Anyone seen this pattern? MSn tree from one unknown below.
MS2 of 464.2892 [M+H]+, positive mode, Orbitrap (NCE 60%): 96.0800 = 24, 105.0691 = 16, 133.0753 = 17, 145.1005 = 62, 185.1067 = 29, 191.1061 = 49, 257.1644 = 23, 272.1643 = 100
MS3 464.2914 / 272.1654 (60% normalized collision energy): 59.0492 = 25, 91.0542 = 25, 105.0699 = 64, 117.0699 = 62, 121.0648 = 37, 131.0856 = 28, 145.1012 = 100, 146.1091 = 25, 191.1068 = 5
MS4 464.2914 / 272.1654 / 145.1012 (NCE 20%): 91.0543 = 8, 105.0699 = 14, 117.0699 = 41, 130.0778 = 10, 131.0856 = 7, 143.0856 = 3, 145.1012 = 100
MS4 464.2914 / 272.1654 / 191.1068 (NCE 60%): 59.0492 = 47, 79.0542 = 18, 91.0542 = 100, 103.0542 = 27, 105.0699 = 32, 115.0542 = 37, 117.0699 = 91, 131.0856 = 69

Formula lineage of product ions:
C28H38N3O3+, minus C11H16N2O gives C17H22NO2+, minus C6H9NO2 gives C11H13+
C28H38N3O3+, minus C11H16N2O gives C17H22NO2+, minus C5H7N gives C12H15O2+
Q: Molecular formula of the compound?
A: C28H37N3O3
Q: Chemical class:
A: Organoheterocyclic compounds / Benzimidazoles
Q: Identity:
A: Bilastine
Q: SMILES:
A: CCOCCn1c(C2CCN(CCc3ccc(C(C)(C)C(=O)O)cc3)CC2)nc2ccccc21
